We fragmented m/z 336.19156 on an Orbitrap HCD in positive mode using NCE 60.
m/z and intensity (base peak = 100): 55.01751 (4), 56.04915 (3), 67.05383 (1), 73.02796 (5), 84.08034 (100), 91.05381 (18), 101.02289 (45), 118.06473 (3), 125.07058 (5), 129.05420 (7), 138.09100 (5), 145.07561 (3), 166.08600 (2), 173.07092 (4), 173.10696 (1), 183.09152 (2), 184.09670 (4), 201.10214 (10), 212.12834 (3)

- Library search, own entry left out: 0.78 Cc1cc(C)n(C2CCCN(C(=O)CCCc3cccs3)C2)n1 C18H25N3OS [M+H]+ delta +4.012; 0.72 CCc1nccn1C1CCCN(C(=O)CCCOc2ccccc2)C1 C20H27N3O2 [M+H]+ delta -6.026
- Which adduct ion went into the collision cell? [M+H]+
- What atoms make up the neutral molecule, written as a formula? C17H25N3O4
